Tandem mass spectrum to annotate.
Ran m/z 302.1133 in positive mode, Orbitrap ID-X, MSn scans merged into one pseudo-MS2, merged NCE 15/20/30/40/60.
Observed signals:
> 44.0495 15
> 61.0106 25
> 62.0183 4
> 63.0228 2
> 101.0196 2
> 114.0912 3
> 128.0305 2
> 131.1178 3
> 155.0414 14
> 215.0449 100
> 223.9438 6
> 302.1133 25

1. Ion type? [M+H]+
2. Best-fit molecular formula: C13H17F2N3OS
3. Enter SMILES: Fc1cc(F)cc(NC(=S)NCCN2CCOCC2)c1
